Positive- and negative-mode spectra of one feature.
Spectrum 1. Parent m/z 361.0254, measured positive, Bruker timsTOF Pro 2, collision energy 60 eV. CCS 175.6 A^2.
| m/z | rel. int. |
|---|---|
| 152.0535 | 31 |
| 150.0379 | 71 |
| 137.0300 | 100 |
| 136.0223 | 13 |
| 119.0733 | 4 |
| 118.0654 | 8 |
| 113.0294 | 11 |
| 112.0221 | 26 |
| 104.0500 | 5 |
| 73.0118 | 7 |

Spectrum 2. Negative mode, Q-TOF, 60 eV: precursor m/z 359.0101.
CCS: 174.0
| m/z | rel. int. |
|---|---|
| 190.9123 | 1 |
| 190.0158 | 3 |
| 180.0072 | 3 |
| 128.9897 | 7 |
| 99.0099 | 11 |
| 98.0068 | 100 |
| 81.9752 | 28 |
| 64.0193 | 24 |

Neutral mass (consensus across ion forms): 360.0181 from 361.0254 as [M+H]+, 360.0174 from 359.0101 as [M-H]-
Formula: C14H14ClFN2O2S2
Fragments: from the [M+H]+ precursor, 112.0221 C5H6NS+
Smiles: c1(C)cnc(C(NS(=O)(=O)c2ccc(F)c(Cl)c2)C2CC2)s1
